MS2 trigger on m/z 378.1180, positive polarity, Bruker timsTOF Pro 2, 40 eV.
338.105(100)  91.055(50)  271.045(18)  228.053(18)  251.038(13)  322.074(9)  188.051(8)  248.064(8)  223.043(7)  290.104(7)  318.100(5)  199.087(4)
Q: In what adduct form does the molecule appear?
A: [M+H]+
Q: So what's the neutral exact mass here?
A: 377.1100
Q: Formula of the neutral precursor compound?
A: C17H14F3N5O2
Q: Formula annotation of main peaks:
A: 338.105 C17H13FN5O2+, 322.074 C16H9FN5O2+, 318.100 C17H12N5O2+, 271.045 C10H6F3N4O2+, 251.038 C10H5F2N4O2+, 91.055 C7H7+
Q: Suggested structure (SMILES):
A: COc1ccc(-n2ncc(C(=O)Nc3cccc(C)c3)c2C(F)(F)F)nn1
